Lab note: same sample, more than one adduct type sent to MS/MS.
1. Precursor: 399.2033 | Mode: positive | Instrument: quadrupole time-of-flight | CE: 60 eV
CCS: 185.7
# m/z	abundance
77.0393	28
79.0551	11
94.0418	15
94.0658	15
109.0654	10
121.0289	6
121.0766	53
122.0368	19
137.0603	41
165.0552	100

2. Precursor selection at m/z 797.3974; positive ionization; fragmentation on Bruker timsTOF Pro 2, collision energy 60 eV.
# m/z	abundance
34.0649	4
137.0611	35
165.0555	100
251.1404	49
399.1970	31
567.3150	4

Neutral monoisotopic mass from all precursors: 398.1960 from 399.2033 as [M+H]+; 398.1951 from 797.3974 as [2M+H]+.
{"formula": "C21H26N4O4", "fragments": "from the [2M+H]+ precursor, 251.1404 C13H19N2O3+; 165.0555 C9H9O3+; 137.0611 C8H9O2+", "smiles": "COc1ccc(C(=O)N2CCN(C(=O)C3CCc4[nH]ncc4C3)CC2)cc1OC"}
